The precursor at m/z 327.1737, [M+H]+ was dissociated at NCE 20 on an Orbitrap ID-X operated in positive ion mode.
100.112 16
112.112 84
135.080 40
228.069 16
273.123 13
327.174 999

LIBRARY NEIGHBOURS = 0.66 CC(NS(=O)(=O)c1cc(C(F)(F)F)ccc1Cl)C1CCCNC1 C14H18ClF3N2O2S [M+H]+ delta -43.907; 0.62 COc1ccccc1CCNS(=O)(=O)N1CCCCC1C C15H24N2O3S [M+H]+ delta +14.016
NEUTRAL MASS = 326.1664
CANDIDATE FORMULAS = C16H26N2O3S (0.0 ppm), C16H23F5O (-1.5 ppm), C24H22O (-2.0 ppm), C13H24F2N2O5 (+3.4 ppm); 19 CHNOPSFCl formulas within 5 ppm
FORMULA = C16H26N2O3S
SMILES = COc1ccc(CCS(=O)(=O)NCC2CCN(C)CC2)cc1
